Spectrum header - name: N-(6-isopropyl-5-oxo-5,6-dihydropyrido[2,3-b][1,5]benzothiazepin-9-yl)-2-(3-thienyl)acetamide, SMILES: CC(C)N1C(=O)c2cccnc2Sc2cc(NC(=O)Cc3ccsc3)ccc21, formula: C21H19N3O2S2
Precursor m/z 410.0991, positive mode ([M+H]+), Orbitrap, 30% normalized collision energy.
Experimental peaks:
mz,relative abundance,Ion
97.010,19,C5H5S+
211.074,12,
243.046,3,
244.054,54,C12H10N3OS+
253.121,21,
270.034,3,
285.094,6,
286.101,100,C15H16N3OS+
335.072,8,C18H13N3O2S+
350.042,3,C18H12N3OS2+
368.052,11,C18H14N3O2S2+
377.120,15,C21H19N3O2S+
410.099,42,C21H20N3O2S2+
